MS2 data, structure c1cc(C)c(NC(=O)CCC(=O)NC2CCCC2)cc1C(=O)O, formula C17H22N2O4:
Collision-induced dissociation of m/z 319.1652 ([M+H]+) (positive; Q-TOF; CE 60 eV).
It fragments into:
strong (>30%): 72.0449 77.0393 82.0294 91.0547 100.0398 107.0498 118.0660 135.0447 146.0604 150.0551
medium (5-30%): 79.0553 115.0548 117.0579 119.0496 122.0606 160.0754
Ion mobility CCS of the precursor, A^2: 183.6
